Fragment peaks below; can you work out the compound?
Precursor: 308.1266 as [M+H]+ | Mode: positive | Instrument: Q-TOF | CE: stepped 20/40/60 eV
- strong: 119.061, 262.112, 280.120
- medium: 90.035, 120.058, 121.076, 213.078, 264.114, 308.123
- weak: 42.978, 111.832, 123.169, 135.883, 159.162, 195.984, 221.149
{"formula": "C15H13N7O", "smiles": "n1ccc(C(=O)Nc2cccc(-c3nnn[nH]3)c2)nc1C1CC1"}
